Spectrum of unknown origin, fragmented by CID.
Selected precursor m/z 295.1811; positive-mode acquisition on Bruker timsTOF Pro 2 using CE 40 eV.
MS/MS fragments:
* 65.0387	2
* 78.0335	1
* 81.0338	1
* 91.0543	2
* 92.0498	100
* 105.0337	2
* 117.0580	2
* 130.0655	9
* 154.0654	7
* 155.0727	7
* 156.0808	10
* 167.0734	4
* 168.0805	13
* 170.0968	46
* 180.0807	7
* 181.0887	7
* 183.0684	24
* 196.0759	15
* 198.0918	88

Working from [M+H]+: M = 295.1811 - 1.0073 = 294.1738 Da.
15 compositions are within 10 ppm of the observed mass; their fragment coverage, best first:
C19H22N2O +2.1 ppm, 100%
C11H26N4O3S +4.3 ppm, 61%
C12H19FN8 +7.3 ppm, 57%
C9H20F2N8O +3.4 ppm, 55%
Record: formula C19H22N2O; mass accuracy +2.1 ppm; RDBE 10; chosen by fragment support.
Candidate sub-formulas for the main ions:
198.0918 C13H12NO+, loss of C6H11N
196.0759 C13H10NO+, loss of C6H13N
183.0684 C12H9NO+, loss of C7H14N
170.0968 C12H12N+, loss of C7H11NO
92.0498 C6H6N+, loss of C13H17NO
The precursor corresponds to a C19H22N2O species with structure C12CCCC1C2NCc1ccccc1OCc1ccccn1.
